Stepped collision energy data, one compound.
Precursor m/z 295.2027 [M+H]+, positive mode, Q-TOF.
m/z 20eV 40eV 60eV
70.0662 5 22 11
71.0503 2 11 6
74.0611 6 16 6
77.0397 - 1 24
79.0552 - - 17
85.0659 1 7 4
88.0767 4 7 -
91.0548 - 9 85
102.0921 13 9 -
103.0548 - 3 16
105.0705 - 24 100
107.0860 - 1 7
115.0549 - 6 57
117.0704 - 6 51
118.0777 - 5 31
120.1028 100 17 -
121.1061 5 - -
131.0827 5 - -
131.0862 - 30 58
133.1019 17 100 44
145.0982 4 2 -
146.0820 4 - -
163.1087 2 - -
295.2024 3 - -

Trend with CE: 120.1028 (C5H14NO2+) dominant early, 105.0705 (C8H9+) dominant late.
Neutral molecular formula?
C16H26N2O3
Assigned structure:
COCCC(CO)NC(=O)NC(C)c1c(C)cccc1C
